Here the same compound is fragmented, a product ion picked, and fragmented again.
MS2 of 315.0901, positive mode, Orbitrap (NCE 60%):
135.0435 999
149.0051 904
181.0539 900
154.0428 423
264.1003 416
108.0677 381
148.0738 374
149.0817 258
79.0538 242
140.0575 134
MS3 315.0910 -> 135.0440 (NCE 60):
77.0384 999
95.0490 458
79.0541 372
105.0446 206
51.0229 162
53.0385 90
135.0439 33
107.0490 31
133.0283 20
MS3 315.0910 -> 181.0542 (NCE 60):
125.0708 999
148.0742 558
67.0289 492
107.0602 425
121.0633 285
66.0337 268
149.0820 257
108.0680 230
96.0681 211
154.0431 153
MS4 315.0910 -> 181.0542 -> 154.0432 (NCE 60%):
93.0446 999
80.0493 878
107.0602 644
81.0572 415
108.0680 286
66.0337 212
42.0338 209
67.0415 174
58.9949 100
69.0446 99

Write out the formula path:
C15H15N4O2S+ -(C7H8N4S)-> C8H7O2+
C15H15N4O2S+ -(C8H6O2)-> C7H9N4S+ -(CHN)-> C6H8N3S+
ADDUCT: [M+H]+
FORMULA: C15H14N4O2S
SMILES: Cc1cc(C)n2nc(SCc3ccccc3C(=O)O)nc2n1
